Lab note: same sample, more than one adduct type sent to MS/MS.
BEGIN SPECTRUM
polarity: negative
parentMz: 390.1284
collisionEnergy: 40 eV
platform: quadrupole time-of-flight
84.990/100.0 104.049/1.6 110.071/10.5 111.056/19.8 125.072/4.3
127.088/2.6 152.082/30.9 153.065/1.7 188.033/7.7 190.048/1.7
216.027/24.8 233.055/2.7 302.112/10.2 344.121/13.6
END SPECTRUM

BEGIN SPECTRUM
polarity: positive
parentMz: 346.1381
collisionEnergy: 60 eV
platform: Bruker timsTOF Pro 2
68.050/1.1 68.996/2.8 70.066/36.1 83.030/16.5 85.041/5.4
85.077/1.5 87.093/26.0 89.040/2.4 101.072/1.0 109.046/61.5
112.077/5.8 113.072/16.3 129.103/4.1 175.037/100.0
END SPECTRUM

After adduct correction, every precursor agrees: 345.1302 from 390.1284 as [M+HCOO]-, 345.1308 from 346.1381 as [M+H]+.
Formula: C15H18F3N3O3
Fragments: from the [M+HCOO]- precursor, 344.121 C15H17F3N3O3-; 216.027 C9H5F3NO2-; 152.082 C7H10N3O-; 111.056 C5H7N2O-; 84.990 CF3O-
Smiles: CC(=O)N1CCC(NC(=O)NCc2cccc(OC(F)(F)F)c2)C1
